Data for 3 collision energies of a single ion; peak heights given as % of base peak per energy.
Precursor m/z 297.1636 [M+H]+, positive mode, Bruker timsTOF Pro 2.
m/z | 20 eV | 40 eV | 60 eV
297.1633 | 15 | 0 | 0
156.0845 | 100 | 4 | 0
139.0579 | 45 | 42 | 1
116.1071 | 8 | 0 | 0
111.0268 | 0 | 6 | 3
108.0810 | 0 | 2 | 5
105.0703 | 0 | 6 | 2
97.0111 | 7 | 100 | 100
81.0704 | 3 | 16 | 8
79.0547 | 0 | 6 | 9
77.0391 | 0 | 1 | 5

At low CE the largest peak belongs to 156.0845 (C8H14NS+); by high CE, 97.0111 (C5H5S+) is largest.
{"fragments": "156.0845 C8H14NS+, 139.0579 C8H11S+, 97.0111 C5H5S+, 81.0704 C6H9+", "formula": "C15H24N2O2S", "smiles": "CC(CNC(=O)NC1CCC(O)CC1)Cc1cccs1", "name": "1-(4-hydroxycyclohexyl)-3-[2-methyl-3-(thiophen-2-yl)propyl]urea"}
